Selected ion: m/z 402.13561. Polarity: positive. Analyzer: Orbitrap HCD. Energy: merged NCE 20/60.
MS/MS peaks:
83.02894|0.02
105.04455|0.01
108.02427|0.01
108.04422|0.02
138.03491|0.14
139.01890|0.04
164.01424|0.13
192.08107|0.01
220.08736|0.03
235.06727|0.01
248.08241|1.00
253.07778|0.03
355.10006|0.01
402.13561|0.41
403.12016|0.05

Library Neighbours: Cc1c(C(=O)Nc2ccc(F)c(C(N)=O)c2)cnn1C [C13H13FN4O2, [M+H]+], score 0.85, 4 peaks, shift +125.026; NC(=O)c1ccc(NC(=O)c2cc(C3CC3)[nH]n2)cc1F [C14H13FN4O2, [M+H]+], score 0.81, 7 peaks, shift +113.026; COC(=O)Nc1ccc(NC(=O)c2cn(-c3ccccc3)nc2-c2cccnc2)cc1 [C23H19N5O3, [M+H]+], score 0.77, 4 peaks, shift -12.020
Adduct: [M+H]+
Formula: C22H16FN5O2
Fragments: 164.01424 C8H3FNO2+, 138.03491 C7H5FNO+
Smiles: NC(=O)c1cc(NC(=O)c2cn(-c3ccccc3)nc2-c2ccncc2)ccc1F
